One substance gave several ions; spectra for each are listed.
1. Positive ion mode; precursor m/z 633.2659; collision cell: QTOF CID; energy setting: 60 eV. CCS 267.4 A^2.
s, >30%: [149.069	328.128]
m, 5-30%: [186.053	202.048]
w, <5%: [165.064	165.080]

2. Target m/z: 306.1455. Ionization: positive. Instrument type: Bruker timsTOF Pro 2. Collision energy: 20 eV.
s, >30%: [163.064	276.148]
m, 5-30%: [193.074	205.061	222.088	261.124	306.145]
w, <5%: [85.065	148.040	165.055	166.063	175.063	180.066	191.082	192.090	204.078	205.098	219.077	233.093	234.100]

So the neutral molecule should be 305.1383 from 633.2659 as [2M+Na]+, 305.1382 from 306.1455 as [M+H]+.
Proposed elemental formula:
C15H19N3O4
Give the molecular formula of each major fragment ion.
from the [M+H]+ precursor, 222.088 C10H12N3O3+, 205.061 C10H9N2O3+, 204.078 C10H10N3O2+
Structural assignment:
CCCCC(=O)Nc1nonc1-c1ccc(OC)c(OC)c1
